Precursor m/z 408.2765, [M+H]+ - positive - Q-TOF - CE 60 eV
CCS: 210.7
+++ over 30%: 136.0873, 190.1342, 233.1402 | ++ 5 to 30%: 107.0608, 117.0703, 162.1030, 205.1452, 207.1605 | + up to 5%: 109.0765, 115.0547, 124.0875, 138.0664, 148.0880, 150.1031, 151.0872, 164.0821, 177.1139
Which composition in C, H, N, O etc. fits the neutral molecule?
C24H33N5O
Label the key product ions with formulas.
233.1402 C12H17N4O+; 205.1452 C11H17N4+; 190.1342 C11H16N3+; 136.0873 C7H10N3+; 117.0703 C9H9+
List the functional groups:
urea; benzene ring; piperidine; pyrimidine
Give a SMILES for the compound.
Cc1cc(N2CCC(NC(=O)NCC3(C)CCCc4ccccc43)CC2)nc(C)n1
Compound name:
3-[1-(2,6-dimethylpyrimidin-4-yl)piperidin-4-yl]-1-[(1-methyl-1,2,3,4-tetrahydronaphthalen-1-yl)methyl]urea
